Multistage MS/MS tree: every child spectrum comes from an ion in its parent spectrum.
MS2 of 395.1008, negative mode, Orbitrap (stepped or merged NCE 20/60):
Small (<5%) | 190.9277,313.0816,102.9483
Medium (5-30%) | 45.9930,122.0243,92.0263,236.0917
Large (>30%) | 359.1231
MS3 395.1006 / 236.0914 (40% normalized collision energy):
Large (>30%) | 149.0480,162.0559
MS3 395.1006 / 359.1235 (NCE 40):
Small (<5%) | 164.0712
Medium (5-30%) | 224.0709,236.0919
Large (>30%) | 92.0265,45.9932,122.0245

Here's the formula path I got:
C18H20ClN2O6-, minus C6H6ClNO2 gives C12H14NO4-
C18H20ClN2O6-, minus ClH gives C18H19N2O6-
The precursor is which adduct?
[M+Cl]-
Neutral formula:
C18H20N2O6
Suggested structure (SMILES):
CCOC(=O)C1=C(C)NC(C)=C(C(=O)OC)C1c1cccc([N+](=O)[O-])c1
Which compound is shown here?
nitrendipine
